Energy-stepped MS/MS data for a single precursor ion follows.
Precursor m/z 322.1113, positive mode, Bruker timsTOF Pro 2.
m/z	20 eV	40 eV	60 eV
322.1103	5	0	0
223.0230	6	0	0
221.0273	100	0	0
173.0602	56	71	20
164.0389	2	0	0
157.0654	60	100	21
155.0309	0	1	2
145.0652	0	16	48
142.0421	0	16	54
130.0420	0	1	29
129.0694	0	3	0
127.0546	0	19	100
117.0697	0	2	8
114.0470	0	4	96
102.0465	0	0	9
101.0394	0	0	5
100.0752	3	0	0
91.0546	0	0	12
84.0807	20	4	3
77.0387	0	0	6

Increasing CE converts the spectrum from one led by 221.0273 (C11H9O3S+) to one led by 127.0546 (C10H7+).
{"adduct": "[M+H]+", "fragments": "221.0273 C11H9O3S+, 157.0654 C11H9O+, 145.0652 C10H9O+, 142.0421 C10H6O+, 127.0546 C10H7+, 114.0470 C9H6+, 84.0807 C5H10N+", "formula": "C16H19NO4S", "name": "4-methoxy-N-[(oxolan-2-yl)methyl]naphthalene-1-sulfonamide", "smiles": "c12ccccc1c(OC)ccc2S(=O)(=O)NCC1CCCO1"}
